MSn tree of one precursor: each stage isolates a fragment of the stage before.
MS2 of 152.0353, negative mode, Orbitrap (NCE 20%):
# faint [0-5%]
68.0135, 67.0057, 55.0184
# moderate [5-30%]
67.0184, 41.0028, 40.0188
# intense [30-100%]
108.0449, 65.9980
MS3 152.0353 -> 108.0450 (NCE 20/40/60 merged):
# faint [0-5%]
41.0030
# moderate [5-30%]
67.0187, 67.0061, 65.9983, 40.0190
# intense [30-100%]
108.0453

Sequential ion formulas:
C7H6NO3- -(CO2)-> C6H6NO-
Adduct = [M-H]-
Formula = C7H7NO3
Smiles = O=C(O)c1cnoc1C1CC1
Name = 5-Cyclopropylisoxazole-4-carboxylic acid
